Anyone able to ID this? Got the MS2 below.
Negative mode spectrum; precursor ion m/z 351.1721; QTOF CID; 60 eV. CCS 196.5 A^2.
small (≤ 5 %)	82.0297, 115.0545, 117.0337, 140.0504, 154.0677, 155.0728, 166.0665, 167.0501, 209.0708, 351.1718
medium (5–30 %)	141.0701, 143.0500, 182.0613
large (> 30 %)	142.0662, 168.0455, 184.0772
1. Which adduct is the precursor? [M-H]-
2. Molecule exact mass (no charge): 352.1787
3. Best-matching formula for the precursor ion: C21H23N2O3-
4. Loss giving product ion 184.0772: C9H13NO2
5. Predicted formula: C21H24N2O3
6. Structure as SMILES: C1C2CCC(O2)C1CCNC(=O)c1cc(-c2ccccc2)c(C)[nH]c1=O
